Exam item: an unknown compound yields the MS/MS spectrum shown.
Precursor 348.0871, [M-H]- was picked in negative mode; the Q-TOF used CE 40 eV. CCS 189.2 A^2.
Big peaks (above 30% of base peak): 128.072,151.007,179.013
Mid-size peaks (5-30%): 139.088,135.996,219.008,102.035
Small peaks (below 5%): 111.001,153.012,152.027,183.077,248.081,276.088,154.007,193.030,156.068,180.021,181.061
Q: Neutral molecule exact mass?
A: 349.0942
Q: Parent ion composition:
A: C15H15ClN5O3-
Q: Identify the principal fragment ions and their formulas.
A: 219.008 C9H4ClN4O-, 179.013 C7H4ClN4-, 128.072 C6H10NO2-, 111.001 C6H4Cl-, 102.035 C7H4N-
Q: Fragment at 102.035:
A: C7H4N-
Q: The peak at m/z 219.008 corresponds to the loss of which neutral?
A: C6H11NO2
Q: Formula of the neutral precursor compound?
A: C15H16ClN5O3
Q: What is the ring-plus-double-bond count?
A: 10
Q: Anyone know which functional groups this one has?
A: carboxylic acid, amide, benzene ring, piperidine, aryl chloride
Q: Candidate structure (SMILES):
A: O=C(O)C1CCCN(C(=O)Cn2nnc(-c3ccc(Cl)cc3)n2)C1
